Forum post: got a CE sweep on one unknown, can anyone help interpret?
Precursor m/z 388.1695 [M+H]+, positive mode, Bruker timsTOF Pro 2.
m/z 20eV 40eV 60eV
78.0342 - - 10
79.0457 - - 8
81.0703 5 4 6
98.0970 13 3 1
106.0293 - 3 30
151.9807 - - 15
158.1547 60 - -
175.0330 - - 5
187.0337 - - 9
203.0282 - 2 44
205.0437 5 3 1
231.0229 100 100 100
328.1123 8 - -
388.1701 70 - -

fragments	203.0282 C10H7N2OS+; 158.1547 C9H20NO+; 151.9807 C6H2NO2S+; 106.0293 C6H4NO+; 98.0970 C6H12N+
formula	C20H25N3O3S
smiles	CC(C)OC1CCC(NC(=O)c2sccc2NC(=O)c2ccncc2)CC1
